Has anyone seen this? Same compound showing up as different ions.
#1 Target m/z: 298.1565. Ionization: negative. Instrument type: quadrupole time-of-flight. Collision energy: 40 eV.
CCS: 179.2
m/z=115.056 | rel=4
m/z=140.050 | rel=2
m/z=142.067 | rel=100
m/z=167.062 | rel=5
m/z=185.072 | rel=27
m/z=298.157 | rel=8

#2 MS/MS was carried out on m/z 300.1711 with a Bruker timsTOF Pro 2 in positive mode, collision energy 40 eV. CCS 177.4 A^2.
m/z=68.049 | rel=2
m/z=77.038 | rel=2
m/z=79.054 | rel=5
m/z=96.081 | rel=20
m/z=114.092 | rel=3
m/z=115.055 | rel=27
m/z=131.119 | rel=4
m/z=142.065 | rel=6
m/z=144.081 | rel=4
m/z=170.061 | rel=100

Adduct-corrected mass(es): 299.1638 from 298.1565 as [M-H]-; 299.1638 from 300.1711 as [M+H]+.
{"formula": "C17H21N3O2", "fragments": "from the [M+H]+ precursor, 170.061 C11H8NO+; 142.065 C10H8N+; 131.119 C6H15N2O+; 96.081 C6H10N+; 79.054 C6H7+", "smiles": "NC1CC(O)C(CNC(=O)c2ccc(-c3ccccc3)[nH]2)C1"}
